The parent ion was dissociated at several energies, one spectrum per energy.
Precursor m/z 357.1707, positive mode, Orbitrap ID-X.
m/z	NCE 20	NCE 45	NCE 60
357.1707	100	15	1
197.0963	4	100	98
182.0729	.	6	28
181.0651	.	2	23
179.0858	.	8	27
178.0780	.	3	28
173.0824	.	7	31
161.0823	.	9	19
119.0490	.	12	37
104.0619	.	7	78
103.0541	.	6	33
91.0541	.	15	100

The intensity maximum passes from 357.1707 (C22H21N4O+) at low energy to 91.0541 (C7H7+) at high energy.
The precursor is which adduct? [M+H]+. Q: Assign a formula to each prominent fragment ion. 197.0963 C14H13O+; 182.0729 C13H10O+; 181.0651 C13H9O+; 179.0858 C14H11+; 178.0780 C14H10+; 173.0824 C9H9N4+; 161.0823 C8H9N4+; 119.0490 C8H7O+. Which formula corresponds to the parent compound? C22H20N4O. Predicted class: Benzene and substituted derivatives / Diphenylethers. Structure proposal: Nc1ccc2ncnc(NCCc3ccc(Oc4ccccc4)cc3)c2c1.
